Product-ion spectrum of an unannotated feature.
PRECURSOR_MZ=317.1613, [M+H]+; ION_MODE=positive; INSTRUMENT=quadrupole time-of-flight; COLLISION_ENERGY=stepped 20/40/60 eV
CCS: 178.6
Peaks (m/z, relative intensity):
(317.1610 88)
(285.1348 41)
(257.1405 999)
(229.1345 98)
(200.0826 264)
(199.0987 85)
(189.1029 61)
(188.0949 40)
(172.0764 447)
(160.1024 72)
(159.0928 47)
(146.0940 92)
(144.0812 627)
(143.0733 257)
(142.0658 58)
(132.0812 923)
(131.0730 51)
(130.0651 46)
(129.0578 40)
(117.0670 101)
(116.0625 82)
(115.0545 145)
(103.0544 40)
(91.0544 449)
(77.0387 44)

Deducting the [M+H]+ adduct from the precursor gives 317.1613 - 1.0073 = 316.1540 Da.
36 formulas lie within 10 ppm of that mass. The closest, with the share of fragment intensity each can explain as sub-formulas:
C16H20N4O3 +1.5 ppm, 97%
C10H21N8O2P +4.8 ppm, 94%
C9H17FN10O2 +6.4 ppm, 95%
C11H18F2N8O -9.9 ppm, 77%
Highest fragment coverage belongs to C16H20N4O3, which deviates by +1.5 ppm and has RDBE 9.
Fragment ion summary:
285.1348 C15H17N4O2+, loss of methanol (CH4O)
257.1405 C14H17N4O+, loss of C2H4O2
200.0826 C11H10N3O+, loss of C5H11NO2
199.0987 C11H11N4+, loss of C5H10O3
91.0544 C7H7+, loss of C9H14N4O3
77.0387 C6H5+, loss of C10H16N4O3; phenyl
Interpreted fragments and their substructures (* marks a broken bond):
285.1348 *C(=O)C(C)(C)NC(=O)c1nnn(-c2ccc(C)cc2)c1C
257.1405 *C(C)(C)NC(=O)c1nnn(-c2ccc(C)cc2)c1C
200.0826 *C(=O)c1nnn(-c2ccc(C)cc2)c1C
91.0544 *c1ccc(C)cc1
It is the C16H20N4O3 compound drawn as COC(=O)C(C)(C)NC(=O)c1nnn(-c2ccc(C)cc2)c1C.
A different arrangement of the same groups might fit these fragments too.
